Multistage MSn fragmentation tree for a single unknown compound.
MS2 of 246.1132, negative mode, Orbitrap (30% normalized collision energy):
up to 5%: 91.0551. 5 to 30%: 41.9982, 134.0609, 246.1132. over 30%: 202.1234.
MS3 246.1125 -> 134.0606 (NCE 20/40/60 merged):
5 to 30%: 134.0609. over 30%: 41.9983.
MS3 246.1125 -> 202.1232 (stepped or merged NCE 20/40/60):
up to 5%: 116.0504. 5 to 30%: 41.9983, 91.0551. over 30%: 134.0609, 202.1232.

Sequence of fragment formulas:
C14H16NO3- -(C6H8O2)-> C8H8NO-
C14H16NO3- -(CO2)-> C13H16NO-
Question: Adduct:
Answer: [M-H]-
Question: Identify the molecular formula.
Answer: C14H17NO3
Question: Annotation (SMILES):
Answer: Cc1ccc(C(=O)N2CCCC(C(=O)O)C2)cc1
